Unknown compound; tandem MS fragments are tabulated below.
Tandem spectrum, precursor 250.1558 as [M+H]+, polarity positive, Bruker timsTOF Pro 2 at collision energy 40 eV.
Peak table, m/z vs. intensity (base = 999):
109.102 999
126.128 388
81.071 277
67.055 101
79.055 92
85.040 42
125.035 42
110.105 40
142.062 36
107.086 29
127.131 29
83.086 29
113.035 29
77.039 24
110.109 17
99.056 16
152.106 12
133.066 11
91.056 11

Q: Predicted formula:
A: C13H19N3O2
Q: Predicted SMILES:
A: Cc1nocc1NC(=O)NC1CC12CCCCC2
